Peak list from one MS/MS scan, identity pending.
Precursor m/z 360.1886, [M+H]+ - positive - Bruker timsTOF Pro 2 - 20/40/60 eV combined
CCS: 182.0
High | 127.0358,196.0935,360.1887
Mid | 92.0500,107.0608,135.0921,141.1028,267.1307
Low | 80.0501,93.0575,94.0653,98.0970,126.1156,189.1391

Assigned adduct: [M+H]+. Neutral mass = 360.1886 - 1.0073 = 359.1813 Da.
For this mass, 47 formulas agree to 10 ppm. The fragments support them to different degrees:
C20H23F2N3O +1.1 ppm, 100%
C17H24F3N3O2 -2.1 ppm, 95%
C13H20F3N9 +5.4 ppm, 91%
C17H27F2N3OS -8.3 ppm, 95%
Chosen: C20H23F2N3O. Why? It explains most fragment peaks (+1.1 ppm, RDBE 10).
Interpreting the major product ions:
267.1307 C14H17F2N2O+, loss of C6H7N
196.0935 C11H12F2N+, loss of C9H12N2O
189.1391 C12H17N2+, loss of C8H7F2NO
141.1028 C7H13N2O+, loss of C13H11F2N
135.0921 C8H11N2+, loss of C12H13F2NO
127.0358 C7H5F2+, loss of C13H19N3O
107.0608 C6H7N2+, loss of C14H17F2NO
93.0575 C6H7N+, loss of C14H17F2N2O
92.0500 C6H6N+, loss of C14H18F2N2O
Substructure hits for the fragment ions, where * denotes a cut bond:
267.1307 *N(CC)C1CCCN(Cc2ccc(F)cc2F)C1=O
189.1391 *CCCC(*)N(CC)Cc1ccccn1
141.1028 *N1CCCC(N(*)CC)C1=O
135.0921 *N(CC)Cc1ccccn1
The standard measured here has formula C20H23F2N3O and structure CCN(Cc1ccccn1)C1CCCN(Cc2ccc(F)cc2F)C1=O.
